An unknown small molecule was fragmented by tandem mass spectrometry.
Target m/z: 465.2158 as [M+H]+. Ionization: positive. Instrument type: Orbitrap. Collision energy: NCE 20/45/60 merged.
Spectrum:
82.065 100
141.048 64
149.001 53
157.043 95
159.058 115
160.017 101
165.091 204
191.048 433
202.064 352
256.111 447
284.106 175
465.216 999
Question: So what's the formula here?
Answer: C22H32N4O5S
Question: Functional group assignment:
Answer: amide; methoxy; sulfonamide; benzene ring; piperidine; imidazole
Question: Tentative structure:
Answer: COc1ccc(CCNC(=O)C2CCN(S(=O)(=O)c3cn(C(C)C)cn3)CC2)cc1OC
Question: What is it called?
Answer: N-[2-(3,4-DIMETHOXYPHENYL)ETHYL]-1-{[1-(PROPAN-2-YL)-1H-IMIDAZOL-4-YL]SULFONYL}PIPERIDINE-4-CARBOXAMIDE
